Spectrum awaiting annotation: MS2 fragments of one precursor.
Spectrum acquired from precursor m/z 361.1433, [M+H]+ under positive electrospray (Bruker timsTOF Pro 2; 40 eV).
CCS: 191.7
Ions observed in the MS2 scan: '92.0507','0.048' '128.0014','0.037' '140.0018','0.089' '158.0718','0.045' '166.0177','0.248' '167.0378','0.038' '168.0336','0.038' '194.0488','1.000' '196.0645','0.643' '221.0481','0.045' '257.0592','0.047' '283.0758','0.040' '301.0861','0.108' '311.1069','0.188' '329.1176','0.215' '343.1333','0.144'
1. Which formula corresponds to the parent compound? C18H21ClN4O2
2. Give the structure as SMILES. COCc1cccc(NC(=O)c2nc(N3CCCCC3)ncc2Cl)c1
